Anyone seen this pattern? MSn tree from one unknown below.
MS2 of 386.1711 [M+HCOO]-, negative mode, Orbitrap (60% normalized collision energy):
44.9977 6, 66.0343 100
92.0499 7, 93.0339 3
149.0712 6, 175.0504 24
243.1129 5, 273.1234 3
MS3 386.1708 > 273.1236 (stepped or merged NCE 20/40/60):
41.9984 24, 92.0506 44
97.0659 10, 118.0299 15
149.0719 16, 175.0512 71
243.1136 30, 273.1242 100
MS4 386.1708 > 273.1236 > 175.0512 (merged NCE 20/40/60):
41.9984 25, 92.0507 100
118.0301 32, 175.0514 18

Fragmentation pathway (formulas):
C20H24N3O5- -(C5H7NO2)-> C15H17N2O3- -(C6H10O)-> C9H7N2O2-
1. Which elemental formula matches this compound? C19H23N3O3
2. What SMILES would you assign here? CNC(=O)c1cccc(NC(=O)CC2(n3cccc3)CCOCC2)c1
